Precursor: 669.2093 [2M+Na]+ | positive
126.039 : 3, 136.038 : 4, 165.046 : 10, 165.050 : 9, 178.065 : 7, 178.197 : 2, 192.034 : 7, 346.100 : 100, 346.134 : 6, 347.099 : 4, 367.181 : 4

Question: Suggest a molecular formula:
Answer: C15H18FN3O2S
Question: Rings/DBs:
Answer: 8
Question: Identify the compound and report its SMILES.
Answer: Cc1nc(CNC(=O)NCCOc2cccc(F)c2)sc1C
Question: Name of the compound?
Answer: 3-[(4,5-dimethyl-1,3-thiazol-2-yl)methyl]-1-[2-(3-fluorophenoxy)ethyl]urea
Question: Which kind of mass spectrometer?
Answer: Bruker timsTOF Pro 2
Question: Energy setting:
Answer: 60 eV
Question: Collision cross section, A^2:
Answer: 238.6
